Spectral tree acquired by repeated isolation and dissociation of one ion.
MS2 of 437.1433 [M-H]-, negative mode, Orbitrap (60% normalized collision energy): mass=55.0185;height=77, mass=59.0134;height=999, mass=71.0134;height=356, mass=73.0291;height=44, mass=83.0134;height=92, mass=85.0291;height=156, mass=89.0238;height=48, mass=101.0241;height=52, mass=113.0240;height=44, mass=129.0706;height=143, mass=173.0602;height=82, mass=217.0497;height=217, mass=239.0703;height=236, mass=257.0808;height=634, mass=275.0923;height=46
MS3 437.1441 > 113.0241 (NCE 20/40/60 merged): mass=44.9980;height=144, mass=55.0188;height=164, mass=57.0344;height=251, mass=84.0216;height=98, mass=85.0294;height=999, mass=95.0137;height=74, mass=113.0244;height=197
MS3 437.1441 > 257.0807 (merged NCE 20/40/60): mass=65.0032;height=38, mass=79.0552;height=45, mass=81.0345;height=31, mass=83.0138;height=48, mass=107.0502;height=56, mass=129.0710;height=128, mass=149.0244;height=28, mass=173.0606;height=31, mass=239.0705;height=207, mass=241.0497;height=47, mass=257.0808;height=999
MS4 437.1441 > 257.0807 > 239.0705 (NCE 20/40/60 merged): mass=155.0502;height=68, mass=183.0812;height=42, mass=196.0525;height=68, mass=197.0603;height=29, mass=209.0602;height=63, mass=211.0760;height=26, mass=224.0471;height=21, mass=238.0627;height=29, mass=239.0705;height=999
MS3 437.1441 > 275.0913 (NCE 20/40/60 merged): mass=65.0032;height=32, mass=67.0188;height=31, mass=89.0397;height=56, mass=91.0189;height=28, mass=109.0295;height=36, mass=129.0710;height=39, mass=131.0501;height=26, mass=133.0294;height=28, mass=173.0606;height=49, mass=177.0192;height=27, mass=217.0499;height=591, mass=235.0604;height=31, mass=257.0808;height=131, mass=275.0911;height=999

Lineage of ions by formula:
C21H25O10- -(C16H20O7)-> C5H5O3-
C21H25O10- -(C6H12O6)-> C15H13O4- -(H2O)-> C15H11O3-
C21H25O10- -(C6H10O5)-> C15H15O5-
formula: C21H26O10
class: 1-benzopyrans
smiles: Cc1cc(=O)c2c(O)c3c(cc2o1)OC(C(C)(C)OC1OC(CO)C(O)C(O)C1O)C3
name: Monnieriside g
